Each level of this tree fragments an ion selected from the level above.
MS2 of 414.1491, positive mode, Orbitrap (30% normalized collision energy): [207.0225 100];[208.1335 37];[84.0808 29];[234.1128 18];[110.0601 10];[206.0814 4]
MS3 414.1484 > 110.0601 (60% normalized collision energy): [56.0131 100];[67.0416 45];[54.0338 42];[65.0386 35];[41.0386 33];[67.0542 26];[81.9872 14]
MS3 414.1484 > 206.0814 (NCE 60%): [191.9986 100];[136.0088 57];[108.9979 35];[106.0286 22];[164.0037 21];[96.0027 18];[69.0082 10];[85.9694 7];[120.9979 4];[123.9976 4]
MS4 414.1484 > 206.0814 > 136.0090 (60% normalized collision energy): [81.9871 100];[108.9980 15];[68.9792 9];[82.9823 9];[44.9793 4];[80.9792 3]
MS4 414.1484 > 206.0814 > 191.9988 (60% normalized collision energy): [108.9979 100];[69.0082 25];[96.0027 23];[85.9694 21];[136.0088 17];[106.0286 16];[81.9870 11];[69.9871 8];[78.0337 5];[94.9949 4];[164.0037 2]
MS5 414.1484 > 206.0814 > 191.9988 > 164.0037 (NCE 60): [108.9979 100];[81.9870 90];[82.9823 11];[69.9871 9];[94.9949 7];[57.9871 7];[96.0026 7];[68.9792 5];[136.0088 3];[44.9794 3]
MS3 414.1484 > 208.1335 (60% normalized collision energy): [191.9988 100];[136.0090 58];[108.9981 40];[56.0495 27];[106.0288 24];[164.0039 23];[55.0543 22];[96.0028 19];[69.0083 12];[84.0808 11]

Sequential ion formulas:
C21H24N3O4S+ -(C15H16N2O3S)-> C6H8NO+
C21H24N3O4S+ -(C10H12N2OS)-> C11H12NO3+
C21H24N3O4S+ -(C9H6N2O2S)-> C12H18NO2+
- In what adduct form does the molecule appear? [M+H]+
- Empirical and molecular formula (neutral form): C21H23N3O4S
- Enter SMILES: COc1ccc(OC2CCN(C(=O)Nc3nc4c(OC)cccc4s3)CC2)cc1
